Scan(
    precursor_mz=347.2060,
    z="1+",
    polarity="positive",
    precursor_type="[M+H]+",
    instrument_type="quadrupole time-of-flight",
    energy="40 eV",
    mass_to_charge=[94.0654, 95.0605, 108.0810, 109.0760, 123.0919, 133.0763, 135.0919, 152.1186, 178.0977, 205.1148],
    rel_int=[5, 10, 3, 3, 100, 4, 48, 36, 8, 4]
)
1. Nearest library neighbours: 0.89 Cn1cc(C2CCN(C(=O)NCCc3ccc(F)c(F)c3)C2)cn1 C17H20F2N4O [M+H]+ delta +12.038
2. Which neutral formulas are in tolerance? C16H25F3N4O (+2.0 ppm), C18H31FO3S (+2.7 ppm), C15H30ClF3N2O (-3.3 ppm), C16H30F4OS (+9.7 ppm); 31 CHNOPSFCl formulas within 10 ppm
3. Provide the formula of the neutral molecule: C16H25F3N4O
4. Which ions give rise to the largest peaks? 205.1148 C9H15F2N2O+; 178.0977 C9H12N3O+; 152.1186 C8H14N3+; 135.0919 C8H11N2+; 133.0763 C8H9N2+; 123.0919 C7H11N2+; 95.0605 C5H7N2+; 94.0654 C6H8N+
5. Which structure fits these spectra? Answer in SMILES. Cn1cc(C2CCN(C(=O)NC(CC(C)(C)C)C(F)(F)F)C2)cn1
